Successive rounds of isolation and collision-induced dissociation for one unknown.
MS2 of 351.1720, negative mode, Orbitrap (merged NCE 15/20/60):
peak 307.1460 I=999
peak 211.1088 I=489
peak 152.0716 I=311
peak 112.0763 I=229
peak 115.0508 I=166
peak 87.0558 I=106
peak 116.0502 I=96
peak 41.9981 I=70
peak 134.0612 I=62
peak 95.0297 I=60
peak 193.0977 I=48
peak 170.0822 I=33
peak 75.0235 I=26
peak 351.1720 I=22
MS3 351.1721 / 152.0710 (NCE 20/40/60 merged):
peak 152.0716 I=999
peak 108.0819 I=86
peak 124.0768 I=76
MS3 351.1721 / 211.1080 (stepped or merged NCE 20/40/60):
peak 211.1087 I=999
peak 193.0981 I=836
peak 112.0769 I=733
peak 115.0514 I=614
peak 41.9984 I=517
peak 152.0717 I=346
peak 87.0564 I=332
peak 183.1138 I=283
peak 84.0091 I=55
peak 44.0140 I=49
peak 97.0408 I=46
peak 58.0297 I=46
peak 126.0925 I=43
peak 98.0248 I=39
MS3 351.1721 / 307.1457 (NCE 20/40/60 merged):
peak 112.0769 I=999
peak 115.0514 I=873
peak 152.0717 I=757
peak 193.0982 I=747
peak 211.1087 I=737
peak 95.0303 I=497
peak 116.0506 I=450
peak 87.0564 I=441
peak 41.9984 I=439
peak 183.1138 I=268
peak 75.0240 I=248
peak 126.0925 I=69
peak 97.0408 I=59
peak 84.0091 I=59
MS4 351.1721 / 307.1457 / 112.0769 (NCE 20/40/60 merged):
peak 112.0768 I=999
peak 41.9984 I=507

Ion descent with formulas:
C18H24FN2O4-, minus C10H14FNO2 gives C8H10NO2-
C18H24FN2O4-, minus C8H9FO gives C10H15N2O3-
C18H24FN2O4-, minus C2H4O gives C16H20FN2O3-, minus C10H10FNO2 gives C6H10NO-
Adduct: [M-H]-
Formula: C18H25FN2O4
Smiles: c1(C(O)CNC(=O)C(NC(=O)C2CCCC2)C(C)O)ccccc1F
